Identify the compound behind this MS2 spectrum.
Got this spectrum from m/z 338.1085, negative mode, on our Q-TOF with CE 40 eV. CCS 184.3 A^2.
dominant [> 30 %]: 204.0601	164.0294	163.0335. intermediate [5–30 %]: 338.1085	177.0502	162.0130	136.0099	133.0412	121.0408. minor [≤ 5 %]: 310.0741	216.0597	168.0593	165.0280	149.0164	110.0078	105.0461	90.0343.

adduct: [M-H]-
fragments: 204.0601 C10H10N3S-, 164.0294 C7H6N3S-, 163.0335 C8H7N2S-, 162.0130 C7H4N3S-, 133.0412 C7H5N2O-
formula: C17H17N5OS
rdbe: 12
smiles: Cc1cc2c(NC3CCN(C(=O)c4ccccn4)C3)ncnc2s1
